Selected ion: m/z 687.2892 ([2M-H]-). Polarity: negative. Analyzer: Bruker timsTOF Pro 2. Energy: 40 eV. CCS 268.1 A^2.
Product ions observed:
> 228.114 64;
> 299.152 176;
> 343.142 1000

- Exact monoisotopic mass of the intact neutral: 344.1485
- What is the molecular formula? C17H20N4O4
- What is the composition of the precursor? C34H39N8O8-
- Please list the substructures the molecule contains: carboxylic acid, amide, benzene ring, pyrazole
- Which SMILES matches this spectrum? CC(NC(=O)c1ccc(NC(=O)c2cc(C)nn2CC)cc1)C(=O)O
- Can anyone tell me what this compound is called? 2-{[4-(1-ethyl-3-methyl-1H-pyrazole-5-amido)phenyl]formamido}propanoic acid
